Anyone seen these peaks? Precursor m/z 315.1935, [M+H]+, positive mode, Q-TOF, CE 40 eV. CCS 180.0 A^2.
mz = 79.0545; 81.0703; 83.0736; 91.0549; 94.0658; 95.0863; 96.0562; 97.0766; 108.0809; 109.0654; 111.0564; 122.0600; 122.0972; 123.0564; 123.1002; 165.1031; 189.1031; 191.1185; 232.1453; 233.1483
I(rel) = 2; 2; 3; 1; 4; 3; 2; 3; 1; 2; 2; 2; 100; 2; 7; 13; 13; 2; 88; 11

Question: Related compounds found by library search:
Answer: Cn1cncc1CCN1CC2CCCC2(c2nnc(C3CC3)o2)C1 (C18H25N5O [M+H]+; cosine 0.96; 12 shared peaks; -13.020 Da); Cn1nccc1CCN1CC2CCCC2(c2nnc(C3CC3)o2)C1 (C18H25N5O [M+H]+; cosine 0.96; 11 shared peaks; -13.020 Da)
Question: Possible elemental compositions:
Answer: C16H22N6O (+2.3 ppm), C12H27FN2O6 (+2.9 ppm), C13H28F2N2O2S (+7.2 ppm), C13H26N6OS (-8.5 ppm); 24 CHNOPSFCl formulas within 10 ppm
Question: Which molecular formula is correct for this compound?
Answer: C16H22N6O
Question: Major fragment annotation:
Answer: 232.1453 C13H18N3O+; 165.1031 C9H13N2O+; 122.0972 C8H12N+
Question: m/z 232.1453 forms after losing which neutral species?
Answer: C3H5N3
Question: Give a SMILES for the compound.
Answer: Cn1nncc1CN1CC2CCCC2(c2nnc(C3CC3)o2)C1
